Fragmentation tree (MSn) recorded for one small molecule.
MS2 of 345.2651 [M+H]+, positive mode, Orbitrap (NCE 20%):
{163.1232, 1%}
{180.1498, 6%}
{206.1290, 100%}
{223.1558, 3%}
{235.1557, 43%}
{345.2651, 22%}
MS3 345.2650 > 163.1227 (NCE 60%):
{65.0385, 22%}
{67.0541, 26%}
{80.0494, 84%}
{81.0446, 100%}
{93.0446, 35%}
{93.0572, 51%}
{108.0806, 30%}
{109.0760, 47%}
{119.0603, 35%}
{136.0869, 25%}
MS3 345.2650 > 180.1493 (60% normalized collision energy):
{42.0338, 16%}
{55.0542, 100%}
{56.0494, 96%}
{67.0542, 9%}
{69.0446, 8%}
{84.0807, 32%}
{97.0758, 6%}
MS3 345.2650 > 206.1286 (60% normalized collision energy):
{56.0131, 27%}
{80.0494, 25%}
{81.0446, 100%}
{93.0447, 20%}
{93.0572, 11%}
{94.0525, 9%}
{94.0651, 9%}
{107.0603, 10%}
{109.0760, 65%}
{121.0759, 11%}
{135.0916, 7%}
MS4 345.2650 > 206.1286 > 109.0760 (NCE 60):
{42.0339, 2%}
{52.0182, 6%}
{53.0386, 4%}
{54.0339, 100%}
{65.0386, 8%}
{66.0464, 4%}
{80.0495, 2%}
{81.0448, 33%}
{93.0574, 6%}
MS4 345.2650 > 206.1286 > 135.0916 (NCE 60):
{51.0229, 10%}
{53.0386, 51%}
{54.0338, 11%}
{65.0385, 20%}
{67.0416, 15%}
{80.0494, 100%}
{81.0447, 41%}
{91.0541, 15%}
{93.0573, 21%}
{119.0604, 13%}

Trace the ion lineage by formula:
C20H33N4O+ -(C10H18N2O)-> C10H15N2+
C20H33N4O+ -(C10H15NO)-> C10H18N3+
C20H33N4O+ -(C9H17N)-> C11H16N3O+ -(C5H7NO)-> C6H9N2+
C20H33N4O+ -(C9H17N)-> C11H16N3O+ -(C3H5NO)-> C8H11N2+
Formula	C20H32N4O
Smiles	CCn1cc(C2CCN(C(=O)NCCC3=CCCCCC3)CC2)cn1
